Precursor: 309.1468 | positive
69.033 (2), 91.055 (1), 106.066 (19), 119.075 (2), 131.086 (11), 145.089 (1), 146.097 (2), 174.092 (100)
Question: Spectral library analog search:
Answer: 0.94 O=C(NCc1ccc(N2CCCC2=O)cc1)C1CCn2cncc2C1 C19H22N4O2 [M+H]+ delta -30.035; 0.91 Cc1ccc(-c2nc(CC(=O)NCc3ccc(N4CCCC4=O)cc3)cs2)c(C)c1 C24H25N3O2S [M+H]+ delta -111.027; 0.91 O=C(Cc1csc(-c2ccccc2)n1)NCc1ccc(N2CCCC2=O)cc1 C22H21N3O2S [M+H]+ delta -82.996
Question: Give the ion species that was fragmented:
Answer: [M+H]+
Question: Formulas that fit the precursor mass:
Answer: C10H21ClF4N4 (+1.4 ppm), C16H16N6O (+3.1 ppm), C18H22F2S (-4.9 ppm), C15H26ClFOS (+5.9 ppm), C11H22FN4O3P (-5.9 ppm); 36 CHNOPSFCl formulas within 10 ppm
Question: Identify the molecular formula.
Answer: C16H16N6O
Question: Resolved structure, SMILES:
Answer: c1n[nH]c2ncnc(NCc3ccc(N4CCCC4=O)cc3)c12
Question: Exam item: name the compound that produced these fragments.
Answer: 1-{4-[({1H-pyrazolo[3,4-d]pyrimidin-4-yl}amino)methyl]phenyl}pyrrolidin-2-one
Question: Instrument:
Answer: Bruker timsTOF Pro 2
Question: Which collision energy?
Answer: 40 eV
Question: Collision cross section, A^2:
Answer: 168.8
